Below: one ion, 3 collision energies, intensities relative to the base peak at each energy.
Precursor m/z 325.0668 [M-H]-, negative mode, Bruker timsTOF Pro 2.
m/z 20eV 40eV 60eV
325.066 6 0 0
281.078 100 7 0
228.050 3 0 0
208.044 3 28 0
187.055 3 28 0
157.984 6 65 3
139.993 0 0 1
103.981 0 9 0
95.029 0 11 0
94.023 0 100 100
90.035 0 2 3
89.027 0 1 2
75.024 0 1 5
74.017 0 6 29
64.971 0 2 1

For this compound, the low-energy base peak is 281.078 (C13H14FN2O2S-) and the high-energy base peak is 94.023 (C6H3F-).
Fragments	281.078 C13H14FN2O2S-; 208.044 C10H10NO2S-; 187.055 C7H11N2O2S-; 157.984 C6H3FO2S-; 94.023 C6H3F-; 74.017 C6H2-
Formula	C14H15FN2O4S
Smiles	N#CCCN(CC1CC1)S(=O)(=O)c1ccc(C(=O)O)cc1F
